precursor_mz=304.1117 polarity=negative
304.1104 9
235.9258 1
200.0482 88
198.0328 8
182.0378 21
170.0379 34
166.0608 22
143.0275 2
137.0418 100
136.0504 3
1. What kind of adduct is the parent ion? [M-H]-
2. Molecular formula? C15H19N3O2S
3. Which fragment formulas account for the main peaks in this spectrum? 200.0482 C7H10N3O2S-; 182.0378 C7H8N3OS-; 170.0379 C6H8N3OS-; 166.0608 C7H8N3O2-; 137.0418 C8H9S-
4. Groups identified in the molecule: amide, alcohol, thioether, benzene ring, imidazole
5. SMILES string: CNC(=O)Cn1c(CO)cnc1SCc1ccccc1C
6. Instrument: Orbitrap ID-X
7. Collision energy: 15% (normalized)
